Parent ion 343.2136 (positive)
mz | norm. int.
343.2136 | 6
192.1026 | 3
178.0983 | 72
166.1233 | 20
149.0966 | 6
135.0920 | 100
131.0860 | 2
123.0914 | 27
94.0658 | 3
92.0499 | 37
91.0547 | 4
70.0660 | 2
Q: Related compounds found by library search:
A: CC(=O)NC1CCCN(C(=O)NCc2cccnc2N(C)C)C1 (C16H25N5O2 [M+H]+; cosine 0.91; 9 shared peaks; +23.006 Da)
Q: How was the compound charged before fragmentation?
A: [M+H]+
Q: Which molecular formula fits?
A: C19H26N4O2
Q: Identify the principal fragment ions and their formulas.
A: 178.0983 C9H12N3O+, 166.1233 C10H16NO+, 149.0966 C10H13O+, 135.0920 C8H11N2+, 123.0914 C7H11N2+, 92.0499 C6H6N+, 91.0547 C7H7+
Q: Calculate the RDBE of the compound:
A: 9
Q: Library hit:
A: N-{[2-(dimethylamino)pyridin-3-yl]methyl}-2-(5-ethylfuran-2-yl)pyrrolidine-1-carboxamide
Q: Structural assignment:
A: CCc1ccc(C2CCCN2C(=O)NCc2cccnc2N(C)C)o1
Q: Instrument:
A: Bruker timsTOF Pro 2
Q: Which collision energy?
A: 20/40/60 eV combined
Q: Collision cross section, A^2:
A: 184.7
